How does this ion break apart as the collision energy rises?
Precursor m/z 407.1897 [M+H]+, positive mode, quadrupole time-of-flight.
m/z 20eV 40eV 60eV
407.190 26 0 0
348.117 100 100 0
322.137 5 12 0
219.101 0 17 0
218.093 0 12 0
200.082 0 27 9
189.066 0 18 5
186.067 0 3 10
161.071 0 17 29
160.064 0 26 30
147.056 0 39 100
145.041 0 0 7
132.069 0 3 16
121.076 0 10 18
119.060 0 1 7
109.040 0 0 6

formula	C20H24F2N4O3
smiles	CC(C)NC(=O)c1cnn2c1CC(CNC(=O)COc1ccc(F)cc1F)CC2
